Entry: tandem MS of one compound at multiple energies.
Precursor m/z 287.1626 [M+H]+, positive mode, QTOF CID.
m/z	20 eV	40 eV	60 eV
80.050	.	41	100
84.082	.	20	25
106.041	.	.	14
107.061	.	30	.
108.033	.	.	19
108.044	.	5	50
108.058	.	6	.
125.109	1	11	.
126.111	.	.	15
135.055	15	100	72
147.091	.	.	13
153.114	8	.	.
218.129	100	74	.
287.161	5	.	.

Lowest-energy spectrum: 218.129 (C12H16N3O+) on top. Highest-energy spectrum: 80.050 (C5H6N+) on top.
Annotate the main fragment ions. 218.129 C12H16N3O+, 135.055 C7H7N2O+, 108.044 C6H6NO+, 107.061 C6H7N2+, 106.041 C5H4N3+, 84.082 C5H10N+, 80.050 C5H6N+
Formula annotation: C14H18N6O
Candidate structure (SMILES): O=C(c1c[nH]nc1C1CC1)N1CCCC1Cn1ccnn1
Identify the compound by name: 1-{[(2S)-1-(3-cyclopropyl-1H-pyrazole-4-carbonyl)pyrrolidin-2-yl]methyl}-1H-1,2,3-triazole
